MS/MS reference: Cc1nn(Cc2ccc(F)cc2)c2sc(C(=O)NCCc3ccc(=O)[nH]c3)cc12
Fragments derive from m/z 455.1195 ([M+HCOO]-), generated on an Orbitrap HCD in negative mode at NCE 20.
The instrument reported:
41.998: 4
44.998: 5
163.051: 55
245.055: 8
409.114: 100
